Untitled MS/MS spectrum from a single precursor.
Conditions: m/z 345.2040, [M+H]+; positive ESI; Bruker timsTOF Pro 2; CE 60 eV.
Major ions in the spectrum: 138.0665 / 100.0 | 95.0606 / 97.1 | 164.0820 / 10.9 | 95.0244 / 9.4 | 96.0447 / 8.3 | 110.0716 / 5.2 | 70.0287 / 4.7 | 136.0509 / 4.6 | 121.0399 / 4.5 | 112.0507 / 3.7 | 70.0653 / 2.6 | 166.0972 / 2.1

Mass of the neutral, [M+H]+ basis: 345.2040 - 1.0073 = 344.1967 Da
Formula: C17H24N6O2, +1.9 ppm, RDBE 9 (one of 39 candidates at 10 ppm).
Interpretation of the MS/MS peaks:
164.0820 C8H10N3O+, loss of C9H15N3O
138.0665 C6H8N3O+, loss of C11H17N3O
110.0716 C5H8N3+, loss of C12H17N3O2
96.0447 C5H6NO+, loss of C12H19N5O
95.0606 C5H7N2+, loss of C12H18N4O2
95.0244 C4H3N2O+, loss of C13H22N4O
70.0287 C3H4NO+, loss of C14H21N5O
The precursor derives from 1-[4-(4-ethoxypyrimidin-2-yl)piperazin-1-yl]-3-(1-methyl-1H-pyrazol-4-yl)propan-1-one (C17H24N6O2), SMILES CCOc1ccnc(N2CCN(C(=O)CCc3cnn(C)c3)CC2)n1.
